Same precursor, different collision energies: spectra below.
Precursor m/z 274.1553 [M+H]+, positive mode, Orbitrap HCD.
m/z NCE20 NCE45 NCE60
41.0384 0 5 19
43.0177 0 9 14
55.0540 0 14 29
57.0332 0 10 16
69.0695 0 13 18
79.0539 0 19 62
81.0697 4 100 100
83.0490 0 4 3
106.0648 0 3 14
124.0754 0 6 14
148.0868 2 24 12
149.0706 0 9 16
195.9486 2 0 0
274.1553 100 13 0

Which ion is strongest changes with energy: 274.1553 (C15H20N3O2+) at the low end, 81.0697 (C6H9+) at the high end.
Question: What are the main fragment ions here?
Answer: 149.0706 C8H9N2O+; 148.0868 C8H10N3+; 106.0648 C7H8N+; 81.0697 C6H9+; 79.0539 C6H7+; 69.0695 C5H9+; 57.0332 C3H5O+; 55.0540 C4H7+
Question: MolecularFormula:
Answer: C15H19N3O2
Question: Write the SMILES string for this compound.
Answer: Cc1cc(C)nc(-c2noc(C3CCCOCC3)n2)c1
